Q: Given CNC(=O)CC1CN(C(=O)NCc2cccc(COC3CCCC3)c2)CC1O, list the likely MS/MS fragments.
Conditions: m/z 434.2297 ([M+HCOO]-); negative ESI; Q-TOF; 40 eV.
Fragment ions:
137.072 2 C7H9N2O-, 139.088 39 C7H11N2O-, 155.082 11 C7H11N2O2-, 157.098 100 C7H13N2O2-
CCS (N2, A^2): 205.8
